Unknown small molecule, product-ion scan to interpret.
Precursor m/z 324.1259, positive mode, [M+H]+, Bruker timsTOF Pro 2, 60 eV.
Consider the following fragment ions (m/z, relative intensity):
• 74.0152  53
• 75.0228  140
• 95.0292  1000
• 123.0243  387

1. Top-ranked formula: C17H14FN5O
2. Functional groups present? amide, benzene ring, aryl fluoride
3. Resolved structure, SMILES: O=C(Nc1ccccc1-c1nnnn1C1CC1)c1ccc(F)cc1
